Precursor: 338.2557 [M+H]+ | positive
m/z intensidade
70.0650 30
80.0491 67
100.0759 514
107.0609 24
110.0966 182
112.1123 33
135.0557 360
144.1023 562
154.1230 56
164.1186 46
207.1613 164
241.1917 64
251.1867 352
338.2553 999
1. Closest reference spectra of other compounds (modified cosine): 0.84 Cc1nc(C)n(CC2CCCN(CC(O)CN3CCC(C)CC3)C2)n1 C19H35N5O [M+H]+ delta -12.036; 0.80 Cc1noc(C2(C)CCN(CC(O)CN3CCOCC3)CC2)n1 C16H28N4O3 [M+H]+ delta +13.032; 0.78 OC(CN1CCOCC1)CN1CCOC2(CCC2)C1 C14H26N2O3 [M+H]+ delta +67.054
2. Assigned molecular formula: C17H31N5O2
3. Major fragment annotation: 251.1867 C13H23N4O+, 241.1917 C13H25N2O2+, 207.1613 C11H19N4+, 154.1230 C9H16NO+, 144.1023 C7H14NO2+, 110.0966 C7H12N+, 100.0759 C5H10NO+, 80.0491 C5H6N+
4. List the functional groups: alcohol; tertiary amine; piperidine; morpholine
5. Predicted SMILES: Cc1nc(C)n(CC2CCCN(CC(O)CN3CCOCC3)C2)n1
6. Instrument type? Bruker timsTOF Pro 2
7. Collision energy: 20/40/60 eV combined
8. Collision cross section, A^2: 182.6
